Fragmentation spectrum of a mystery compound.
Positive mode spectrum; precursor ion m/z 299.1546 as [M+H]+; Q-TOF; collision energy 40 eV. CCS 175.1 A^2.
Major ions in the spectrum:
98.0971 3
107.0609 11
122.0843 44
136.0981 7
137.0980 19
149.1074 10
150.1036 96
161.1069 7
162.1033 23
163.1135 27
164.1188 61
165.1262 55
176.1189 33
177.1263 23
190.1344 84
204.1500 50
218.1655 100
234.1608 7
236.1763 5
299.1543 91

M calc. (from [M+H]+): 299.1546 - 1.0073 = 298.1473 Da
Mass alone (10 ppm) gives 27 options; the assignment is C13H22N4O2S, error +3.3 ppm, RDBE 5.
The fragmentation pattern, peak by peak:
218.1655 C13H20N3+, loss of H3NO2S
204.1500 C12H18N3+, loss of CH5NO2S
190.1344 C11H16N3+, loss of C2H7NO2S
164.1188 C9H14N3+, loss of C4H9NO2S
150.1036 C8H12N3+, loss of C5H11NO2S
Assign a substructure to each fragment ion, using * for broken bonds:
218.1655 *CC1CCN(c2cc(CC)nc(C)n2)CC1
204.1500 *C1CCN(c2cc(CC)nc(C)n2)CC1
Solution: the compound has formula C13H22N4O2S and SMILES CCc1cc(N2CCC(CS(N)(=O)=O)CC2)nc(C)n1.
